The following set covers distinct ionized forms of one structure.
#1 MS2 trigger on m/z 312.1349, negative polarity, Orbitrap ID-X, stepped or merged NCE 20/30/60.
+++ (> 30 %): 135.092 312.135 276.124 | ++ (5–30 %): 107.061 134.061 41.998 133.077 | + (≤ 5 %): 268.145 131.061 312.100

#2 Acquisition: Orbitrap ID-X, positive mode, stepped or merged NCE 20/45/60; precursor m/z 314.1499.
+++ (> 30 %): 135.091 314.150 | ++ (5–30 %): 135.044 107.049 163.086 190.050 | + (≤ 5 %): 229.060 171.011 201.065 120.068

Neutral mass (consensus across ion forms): 313.1422 from 312.1349 as [M-H]-, 313.1426 from 314.1499 as [M+H]+
formula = C17H19N3O3
fragments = from the [M-H]- precursor, 135.092 C8H11N2-, 134.061 C8H8NO-, 133.077 C8H9N2-, 107.061 C6H7N2-, 41.998 CNO-
smiles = O=C(Cc1cn2c(n1)CCCC2)NCc1ccc(C(=O)O)cc1
